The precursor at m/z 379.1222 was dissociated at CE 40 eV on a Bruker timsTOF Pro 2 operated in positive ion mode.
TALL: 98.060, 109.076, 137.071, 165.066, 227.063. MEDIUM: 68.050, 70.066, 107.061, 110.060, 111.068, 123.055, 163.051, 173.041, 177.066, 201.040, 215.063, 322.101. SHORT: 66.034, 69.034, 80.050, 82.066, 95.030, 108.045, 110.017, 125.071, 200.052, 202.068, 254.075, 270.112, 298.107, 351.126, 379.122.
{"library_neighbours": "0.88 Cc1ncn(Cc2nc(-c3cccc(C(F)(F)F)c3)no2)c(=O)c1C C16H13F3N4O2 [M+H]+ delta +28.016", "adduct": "[M+H]+", "candidate_formulas": "C17H16F2N4O4 (+2.5 ppm), C13H21ClFN6O2P (+3.5 ppm), C10H24Cl2N6O5 (-9.5 ppm); 141 CHNOPSFCl formulas within 10 ppm", "formula": "C17H16F2N4O4", "smiles": "C(c1nc(-c2ccc(OC(F)F)c(OC)c2)no1)n1cnc(C)c(C)c1=O"}
